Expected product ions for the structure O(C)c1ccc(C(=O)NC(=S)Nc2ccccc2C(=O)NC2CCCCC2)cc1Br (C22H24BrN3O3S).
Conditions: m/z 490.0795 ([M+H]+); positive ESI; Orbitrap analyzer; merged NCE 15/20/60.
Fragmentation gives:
No.	mz	Int.
1	78.0461	4
2	100.1119	11
3	120.0441	4
4	162.0005	3
5	169.9360	2
6	182.9550	2
7	202.9700	3
8	212.9546	100
9	390.9750	33
